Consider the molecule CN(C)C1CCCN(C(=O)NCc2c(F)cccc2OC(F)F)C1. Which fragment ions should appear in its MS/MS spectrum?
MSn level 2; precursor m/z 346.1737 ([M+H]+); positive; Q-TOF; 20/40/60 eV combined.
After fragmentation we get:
346.175 100
84.081 88
301.117 29
155.118 15
127.123 7
127.036 4
112.076 3
110.060 3
152.051 3
175.037 2
129.139 2
125.040 2
82.065 2
CCS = 171.6
